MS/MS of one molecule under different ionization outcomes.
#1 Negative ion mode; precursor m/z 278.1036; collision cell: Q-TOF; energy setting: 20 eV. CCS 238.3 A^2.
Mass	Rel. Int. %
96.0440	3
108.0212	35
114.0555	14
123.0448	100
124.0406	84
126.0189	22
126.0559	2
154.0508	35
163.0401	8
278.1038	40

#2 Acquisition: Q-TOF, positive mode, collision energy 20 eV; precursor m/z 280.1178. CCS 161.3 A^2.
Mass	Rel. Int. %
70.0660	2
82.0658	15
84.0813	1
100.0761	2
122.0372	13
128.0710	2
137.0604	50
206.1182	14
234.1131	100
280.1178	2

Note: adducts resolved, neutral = 279.1109 from 278.1036 as [M-H]-; 279.1105 from 280.1178 as [M+H]+.
{"formula": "C14H17NO5", "fragments": "from the [M-H]- precursor, 154.0508 C7H8NO3-, 126.0189 C5H4NO3-, 124.0406 C6H6NO2-, 123.0448 C7H7O2-, 108.0212 C6H4O2-", "smiles": "C(Oc1ccccc1OC)C(=O)NC1(C(=O)O)CCC1"}
